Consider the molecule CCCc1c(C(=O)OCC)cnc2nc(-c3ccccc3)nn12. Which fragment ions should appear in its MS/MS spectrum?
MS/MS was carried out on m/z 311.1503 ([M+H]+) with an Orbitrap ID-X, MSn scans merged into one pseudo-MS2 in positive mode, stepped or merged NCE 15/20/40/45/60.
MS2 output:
pic 94.065 / 26; pic 95.049 / 44; pic 119.060 / 24; pic 122.060 / 22; pic 129.045 / 22; pic 144.056 / 25 (C8H6N3+); pic 147.055 / 21; pic 209.082 / 32 (C12H9N4+); pic 210.090 / 281; pic 242.080 / 41; pic 247.098 / 83 (C15H11N4+); pic 254.080 / 26 (C13H10N4O2+); pic 265.108 / 46 (C15H13N4O+); pic 283.119 / 416 (C15H15N4O2+); pic 311.150 / 999 (C17H19N4O2+)
